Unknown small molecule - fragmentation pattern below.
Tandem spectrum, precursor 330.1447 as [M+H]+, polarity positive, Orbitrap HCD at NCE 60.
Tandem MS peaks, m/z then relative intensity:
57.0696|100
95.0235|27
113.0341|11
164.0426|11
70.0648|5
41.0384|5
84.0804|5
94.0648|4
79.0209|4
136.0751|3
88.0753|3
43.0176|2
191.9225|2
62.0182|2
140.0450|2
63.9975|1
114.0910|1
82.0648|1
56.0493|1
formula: C17H19N3O4
smiles: CC(=O)c1ccc(NC(=O)c2ccn(C(=O)OCC(C)C)n2)cc1
